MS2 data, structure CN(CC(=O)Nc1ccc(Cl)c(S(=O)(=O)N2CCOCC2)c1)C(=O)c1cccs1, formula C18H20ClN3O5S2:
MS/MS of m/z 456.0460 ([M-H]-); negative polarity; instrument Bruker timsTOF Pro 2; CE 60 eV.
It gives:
**High** 82.9966 [C4H3S-] 125.0037 150.0224 [C4H8NO3S-] 151.9900 [C7H3ClNO-] 188.9650 215.9538 275.0273
**Mid** 64.9724 134.0255 140.9966 141.0009 [C6H5O2S-] 167.9870 357.0151
**Low** 97.0123 164.9892 167.9832 206.9981 208.0044 344.0472 [C13H15ClN3O4S-] 357.0188 [C13H12ClN3O5S-]
